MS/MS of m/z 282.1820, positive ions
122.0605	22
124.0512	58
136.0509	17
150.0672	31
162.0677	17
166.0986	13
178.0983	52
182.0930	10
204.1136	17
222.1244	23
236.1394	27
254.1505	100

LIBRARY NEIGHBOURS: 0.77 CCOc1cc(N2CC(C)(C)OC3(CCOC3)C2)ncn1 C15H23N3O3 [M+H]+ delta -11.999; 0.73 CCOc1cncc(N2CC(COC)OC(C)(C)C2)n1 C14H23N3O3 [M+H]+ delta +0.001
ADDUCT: [M+H]+
FORMULA: C14H23N3O3
FRAGMENTS: 254.1505 C12H20N3O3+; 178.0983 C9H12N3O+; 124.0512 C5H6N3O+
NEUTRAL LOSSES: C2H4 (ethylene) to 254.1505
SMILES: CCOc1cc(N2CC(COC)OC(C)(C)C2)ncn1
INSTRUMENT: Bruker timsTOF Pro 2
COLLISION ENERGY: 40 eV
CCS: 169.0
